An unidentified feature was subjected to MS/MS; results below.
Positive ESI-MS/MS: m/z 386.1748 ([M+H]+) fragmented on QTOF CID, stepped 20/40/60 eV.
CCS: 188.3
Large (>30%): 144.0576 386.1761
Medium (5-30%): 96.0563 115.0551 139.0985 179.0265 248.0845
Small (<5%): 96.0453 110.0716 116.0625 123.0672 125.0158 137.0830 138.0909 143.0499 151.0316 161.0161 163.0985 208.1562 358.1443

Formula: C20H24ClN5O
Smiles: CN(Cc1nccc(N)n1)C1CCN(C(=O)C2CC2c2ccccc2Cl)C1
